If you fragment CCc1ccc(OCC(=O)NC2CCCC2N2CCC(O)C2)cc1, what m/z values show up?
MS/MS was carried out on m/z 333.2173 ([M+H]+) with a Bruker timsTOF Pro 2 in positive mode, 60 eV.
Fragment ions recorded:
65.039 (0.055)
67.055 (0.258)
68.050 (0.052)
77.039 (0.311)
79.055 (0.687)
82.065 (0.093)
83.073 (0.079)
84.081 (0.212)
91.055 (0.265)
96.081 (0.624)
103.055 (0.344)
105.070 (1.000)
107.050 (0.130)
107.086 (0.268)
125.084 (0.483)
133.076 (0.060)
135.081 (0.481)
136.112 (0.058)
152.108 (0.124)
154.124 (0.063)
CCS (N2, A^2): 188.7
